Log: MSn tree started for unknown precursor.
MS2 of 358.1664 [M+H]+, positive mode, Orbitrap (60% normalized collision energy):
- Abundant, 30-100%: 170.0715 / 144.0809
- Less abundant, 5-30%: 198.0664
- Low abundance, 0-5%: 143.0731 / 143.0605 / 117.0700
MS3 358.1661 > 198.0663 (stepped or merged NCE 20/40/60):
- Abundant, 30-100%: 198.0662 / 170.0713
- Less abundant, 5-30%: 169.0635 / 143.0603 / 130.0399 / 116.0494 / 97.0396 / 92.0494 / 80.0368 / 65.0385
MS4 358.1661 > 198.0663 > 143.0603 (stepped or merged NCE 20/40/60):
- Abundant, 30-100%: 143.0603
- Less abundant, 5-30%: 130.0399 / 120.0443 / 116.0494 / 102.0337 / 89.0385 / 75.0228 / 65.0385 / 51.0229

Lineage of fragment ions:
C21H20N5O+ -(C10H12N2)-> C11H8N3O+ -(C2HNO)-> C9H7N2+
1. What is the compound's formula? C21H19N5O
2. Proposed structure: O=C(NCCc1c[nH]c2ccccc12)c1cccc(Nc2ncccn2)c1
